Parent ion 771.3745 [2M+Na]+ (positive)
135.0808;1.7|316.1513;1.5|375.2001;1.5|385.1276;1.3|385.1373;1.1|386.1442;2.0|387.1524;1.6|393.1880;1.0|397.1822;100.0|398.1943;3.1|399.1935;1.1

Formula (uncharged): C17H25F3N4O2
Main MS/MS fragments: 397.1822 C17H25F3N4NaO2+
Degrees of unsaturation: 6
Translate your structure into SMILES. CCCC(=O)NC1CCC(N(C)C(=O)c2cnn(C)c2C(F)(F)F)CC1
MS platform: Bruker timsTOF Pro 2
Collision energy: 40 eV
CCS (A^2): 258.4
